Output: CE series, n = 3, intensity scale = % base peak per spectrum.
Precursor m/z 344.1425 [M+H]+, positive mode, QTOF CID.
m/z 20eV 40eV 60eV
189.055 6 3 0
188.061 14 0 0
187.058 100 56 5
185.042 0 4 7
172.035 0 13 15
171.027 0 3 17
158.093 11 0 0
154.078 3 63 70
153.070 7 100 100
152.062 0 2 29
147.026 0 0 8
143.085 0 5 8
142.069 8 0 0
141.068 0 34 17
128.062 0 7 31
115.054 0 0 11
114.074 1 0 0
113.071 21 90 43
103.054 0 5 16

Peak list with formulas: 187.058 C12H11S+; 158.093 C6H12N3O2+; 113.071 C5H9N2O+; 103.054 C8H7+. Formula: C18H21N3O2S. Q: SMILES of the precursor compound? O=C(CN1CCCNC1=O)NC(Cc1ccccc1)c1cccs1.
